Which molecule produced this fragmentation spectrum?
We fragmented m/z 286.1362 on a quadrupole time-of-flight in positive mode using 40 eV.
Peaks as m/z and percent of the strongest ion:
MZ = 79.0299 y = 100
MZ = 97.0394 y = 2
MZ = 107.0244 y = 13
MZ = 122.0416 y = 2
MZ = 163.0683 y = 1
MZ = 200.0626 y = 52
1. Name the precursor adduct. [M+H]+
2. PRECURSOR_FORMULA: C16H17FN3O+
3. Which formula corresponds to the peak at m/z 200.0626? C11H7FN3+
4. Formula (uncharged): C16H16FN3O
5. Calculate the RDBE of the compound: 10
6. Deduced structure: O=C(c1cnccn1)N(c1ccccc1F)C1CCCC1
